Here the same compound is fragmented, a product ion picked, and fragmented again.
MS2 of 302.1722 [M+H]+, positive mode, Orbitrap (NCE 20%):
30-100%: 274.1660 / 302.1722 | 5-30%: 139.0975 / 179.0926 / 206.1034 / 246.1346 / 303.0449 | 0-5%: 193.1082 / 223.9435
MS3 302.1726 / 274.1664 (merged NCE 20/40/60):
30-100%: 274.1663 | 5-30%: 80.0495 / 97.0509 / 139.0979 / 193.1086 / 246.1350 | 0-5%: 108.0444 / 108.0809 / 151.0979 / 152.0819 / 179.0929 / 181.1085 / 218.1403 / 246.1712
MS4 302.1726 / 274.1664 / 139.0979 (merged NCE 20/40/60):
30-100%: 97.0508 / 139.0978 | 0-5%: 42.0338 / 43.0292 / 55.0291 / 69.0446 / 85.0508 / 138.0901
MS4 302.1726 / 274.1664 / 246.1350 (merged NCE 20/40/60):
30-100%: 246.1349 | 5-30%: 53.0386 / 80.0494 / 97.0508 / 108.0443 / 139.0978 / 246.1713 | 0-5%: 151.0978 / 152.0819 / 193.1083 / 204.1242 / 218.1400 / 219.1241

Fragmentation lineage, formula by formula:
C14H20N7O+, minus N2 gives C14H20N5O+, minus C8H9NO gives C6H11N4+
C14H20N7O+, minus N2 gives C14H20N5O+, minus C2H4 gives C12H16N5O+
FORMULA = C14H19N7O
SMILES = CC1CN(C(=O)c2cn(CC3CCC3)nn2)c2ncnn2C1
